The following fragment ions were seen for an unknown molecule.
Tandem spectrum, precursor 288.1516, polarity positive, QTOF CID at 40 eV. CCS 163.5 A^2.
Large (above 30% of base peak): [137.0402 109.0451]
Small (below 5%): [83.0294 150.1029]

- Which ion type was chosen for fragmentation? [M+H]+
- What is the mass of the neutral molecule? 287.1434
- Can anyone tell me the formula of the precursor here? C16H19FN3O+
- Major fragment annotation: 137.0402 C8H6FO+, 109.0451 C7H6F+
- Give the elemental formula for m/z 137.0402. C8H6FO+
- Lost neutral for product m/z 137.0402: C8H13N3
- Which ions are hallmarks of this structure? 109.0451 = fluorobenzyl
- Deduce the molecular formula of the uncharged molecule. C16H18FN3O
- Count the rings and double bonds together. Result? 9
- What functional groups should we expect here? amide, benzene ring, piperidine, pyrazole, aryl fluoride
- Candidate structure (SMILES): Cc1ccc(F)cc1C(=O)N1CCCC(c2ccn[nH]2)C1
